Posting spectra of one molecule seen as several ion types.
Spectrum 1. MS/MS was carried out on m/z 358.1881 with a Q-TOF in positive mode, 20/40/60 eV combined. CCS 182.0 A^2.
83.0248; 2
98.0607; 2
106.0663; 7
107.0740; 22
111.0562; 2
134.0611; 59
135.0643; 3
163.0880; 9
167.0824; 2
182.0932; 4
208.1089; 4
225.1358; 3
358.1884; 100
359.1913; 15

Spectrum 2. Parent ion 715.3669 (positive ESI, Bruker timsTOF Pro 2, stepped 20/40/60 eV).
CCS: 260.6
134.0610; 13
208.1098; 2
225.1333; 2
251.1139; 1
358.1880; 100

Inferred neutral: 357.1808 from 358.1881 as [M+H]+; 357.1798 from 715.3669 as [2M+H]+
Q: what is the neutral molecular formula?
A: C18H23N5O3
Q: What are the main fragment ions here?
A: from the [M+H]+ precursor, 208.1089 C10H14N3O2+, 163.0880 C9H11N2O+, 134.0611 C8H8NO+, 107.0740 C7H9N+, 106.0663 C7H8N+
Q: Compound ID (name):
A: 1-{3-[2-(3-methyl-1,2,4-oxadiazol-5-yl)morpholin-4-yl]azetidin-1-yl}-2-(3-methylpyridin-4-yl)ethan-1-one
Q: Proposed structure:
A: o1nc(C)nc1C1CN(C2CN(C(=O)Cc3ccncc3C)C2)CCO1
